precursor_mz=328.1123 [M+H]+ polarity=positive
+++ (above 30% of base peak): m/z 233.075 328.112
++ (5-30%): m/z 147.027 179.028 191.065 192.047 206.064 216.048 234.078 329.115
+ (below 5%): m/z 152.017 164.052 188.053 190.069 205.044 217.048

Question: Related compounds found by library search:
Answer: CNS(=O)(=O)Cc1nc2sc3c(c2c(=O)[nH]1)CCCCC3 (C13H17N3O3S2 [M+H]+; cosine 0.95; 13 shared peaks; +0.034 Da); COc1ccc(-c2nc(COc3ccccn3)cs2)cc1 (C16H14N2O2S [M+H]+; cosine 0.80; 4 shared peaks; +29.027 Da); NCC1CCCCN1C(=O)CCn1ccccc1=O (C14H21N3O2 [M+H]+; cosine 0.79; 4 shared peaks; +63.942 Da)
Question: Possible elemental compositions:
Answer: C8H17F4N3O6 (-1.0 ppm), C17H17N3O2S (+2.7 ppm), C18H18NO3P (+7.9 ppm), C22H17NS (-9.6 ppm); 58 CHNOPSFCl formulas within 10 ppm
Question: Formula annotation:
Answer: C17H17N3O2S
Question: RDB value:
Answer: 11
Question: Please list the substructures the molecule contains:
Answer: pyridine, thiophene, pyrimidine
Question: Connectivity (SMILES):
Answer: O=c1[nH]c(Cn2ccccc2=O)nc2sc3c(c12)CCCCC3
Question: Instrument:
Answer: Bruker timsTOF Pro 2
Question: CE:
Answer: stepped 20/40/60 eV
Question: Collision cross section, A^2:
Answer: 174.3
